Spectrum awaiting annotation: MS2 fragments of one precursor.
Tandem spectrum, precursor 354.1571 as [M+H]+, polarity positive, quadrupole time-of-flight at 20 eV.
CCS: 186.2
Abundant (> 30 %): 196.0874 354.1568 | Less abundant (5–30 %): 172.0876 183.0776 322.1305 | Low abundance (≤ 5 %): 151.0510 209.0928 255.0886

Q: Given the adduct [M+H]+, what is the neutral mass? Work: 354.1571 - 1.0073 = 353.1498 Da.
51 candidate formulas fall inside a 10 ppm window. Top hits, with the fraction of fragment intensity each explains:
C18H19N5O3 +2.9 ppm, 100%
C12H20N9O2P +5.9 ppm, 100%
C13H17F2N9O -7.3 ppm, 99%
Tie-break: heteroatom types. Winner C18H19N5O3 (+2.9 ppm, RDBE 12); runner-up C12H20N9O2P needs more element kinds.
Interpreting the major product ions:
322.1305 C17H16N5O2+, loss of methanol (CH4O)
196.0874 C12H10N3+, loss of C6H10N2O3
183.0776 C8H11N2O3+, loss of C10H9N3
172.0876 C10H10N3+, loss of C8H10N2O3
Interpreted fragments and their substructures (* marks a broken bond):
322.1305 *C1CC(c2nc(-c3cccnc3)c[nH]2)N(C(=O)c2ocnc2C)C1
183.0776 *C(CN(*)C(=O)c1ocnc1C)OC
172.0876 *CC(*)c1nc(-c2cccnc2)c[nH]1
This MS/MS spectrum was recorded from COC1CC(c2nc(-c3cccnc3)c[nH]2)N(C(=O)c2ocnc2C)C1, which has the formula C18H19N5O3.
